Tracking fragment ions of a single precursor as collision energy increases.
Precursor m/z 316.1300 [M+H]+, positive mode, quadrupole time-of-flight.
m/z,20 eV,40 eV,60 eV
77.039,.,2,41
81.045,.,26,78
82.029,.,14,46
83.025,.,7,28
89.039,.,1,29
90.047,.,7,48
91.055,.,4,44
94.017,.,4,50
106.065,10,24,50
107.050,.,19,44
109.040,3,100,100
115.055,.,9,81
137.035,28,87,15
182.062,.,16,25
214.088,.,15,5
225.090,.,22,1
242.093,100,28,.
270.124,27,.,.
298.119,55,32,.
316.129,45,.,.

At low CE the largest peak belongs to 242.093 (C13H12N3O2+); by high CE, 109.040 (C5H5N2O+) is largest.
1. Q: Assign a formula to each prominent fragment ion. 298.119 C16H16N3O3+, 270.124 C15H16N3O2+, 242.093 C13H12N3O2+, 137.035 C6H5N2O2+, 115.055 C9H7+, 109.040 C5H5N2O+, 106.065 C7H8N+, 94.017 C4H2N2O+
2. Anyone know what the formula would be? C16H17N3O4
3. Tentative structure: COc1ccc(C(=O)Nc2ccc(CC(C)C(=O)O)cc2)nn1
